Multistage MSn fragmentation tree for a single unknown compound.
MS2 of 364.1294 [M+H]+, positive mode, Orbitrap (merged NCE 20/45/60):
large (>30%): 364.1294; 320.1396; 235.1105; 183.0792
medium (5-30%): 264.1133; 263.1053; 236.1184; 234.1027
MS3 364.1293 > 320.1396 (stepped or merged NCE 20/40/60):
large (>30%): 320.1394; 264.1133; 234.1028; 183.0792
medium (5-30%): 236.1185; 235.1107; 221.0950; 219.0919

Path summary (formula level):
C20H18N3O4+ -(CO2)-> C19H18N3O2+
Formula: C20H17N3O4
Class: Alkaloids and derivatives / Camptothecins
Name: 9-Aminocamptothecin
Smiles: CCC1(O)C(=O)OCc2c1cc1n(c2=O)Cc2cc3c(N)cccc3nc2-1
